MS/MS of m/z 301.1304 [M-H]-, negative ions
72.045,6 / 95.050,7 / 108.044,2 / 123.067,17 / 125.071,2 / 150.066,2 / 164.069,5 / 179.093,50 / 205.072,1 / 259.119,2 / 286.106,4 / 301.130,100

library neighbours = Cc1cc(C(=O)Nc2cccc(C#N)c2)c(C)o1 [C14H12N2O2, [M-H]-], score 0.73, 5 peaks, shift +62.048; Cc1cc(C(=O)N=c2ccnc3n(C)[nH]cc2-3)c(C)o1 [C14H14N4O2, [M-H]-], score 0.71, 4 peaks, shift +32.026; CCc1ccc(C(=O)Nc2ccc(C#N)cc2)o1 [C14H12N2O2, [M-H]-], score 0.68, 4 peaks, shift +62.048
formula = C15H18N4O3
precursor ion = C15H17N4O3-
fragments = 179.093 C8H11N4O-; 164.069 C7H8N4O-; 123.067 C5H7N4-; 95.050 C6H7O-; 72.045 C3H6NO-
smiles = Cc1cc(C(=O)Nc2nn(C)c3c2CC(C)C(=O)N3)c(C)o1
instrument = Orbitrap ID-X
collision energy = NCE 20/45/60 merged
